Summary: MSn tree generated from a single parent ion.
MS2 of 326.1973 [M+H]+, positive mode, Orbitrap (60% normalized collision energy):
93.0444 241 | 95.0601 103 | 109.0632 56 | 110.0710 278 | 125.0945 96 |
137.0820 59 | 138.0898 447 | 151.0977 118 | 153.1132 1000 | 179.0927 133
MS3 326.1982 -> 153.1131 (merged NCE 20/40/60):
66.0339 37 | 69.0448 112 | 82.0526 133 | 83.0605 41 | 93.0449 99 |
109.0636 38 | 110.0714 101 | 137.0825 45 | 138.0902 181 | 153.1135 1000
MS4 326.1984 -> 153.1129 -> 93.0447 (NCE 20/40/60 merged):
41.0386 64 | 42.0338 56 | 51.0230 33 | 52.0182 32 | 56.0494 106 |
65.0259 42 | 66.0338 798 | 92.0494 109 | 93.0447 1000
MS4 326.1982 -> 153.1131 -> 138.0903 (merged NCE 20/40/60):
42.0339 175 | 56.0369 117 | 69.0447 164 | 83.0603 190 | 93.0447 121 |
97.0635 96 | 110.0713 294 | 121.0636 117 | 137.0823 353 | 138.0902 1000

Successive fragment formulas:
C18H24N5O+ -(C11H11NO)-> C7H13N4+ -(C2H8N2)-> C5H5N2+
C18H24N5O+ -(C11H11NO)-> C7H13N4+ -(CH3)-> C6H10N4+
{"formula": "C18H23N5O", "smiles": "Cc1cc(NC(=O)NC2Cc3ccccc3C2C)c(N(C)C)nn1"}
